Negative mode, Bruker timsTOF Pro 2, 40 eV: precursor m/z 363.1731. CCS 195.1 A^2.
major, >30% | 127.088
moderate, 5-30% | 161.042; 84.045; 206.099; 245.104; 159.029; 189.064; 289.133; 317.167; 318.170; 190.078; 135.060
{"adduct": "[M+HCOO]-", "formula": "C18H23FN2O2", "fragments": "317.167 C18H22FN2O2-, 206.099 C12H13FNO-, 161.042 C10H6FO-, 135.060 C9H8F-, 127.088 C6H11N2O-, 84.045 C4H6NO-", "smiles": "NC(=O)C1CN(C(=O)C2(Cc3cccc(F)c3)CCC2)CC1C"}
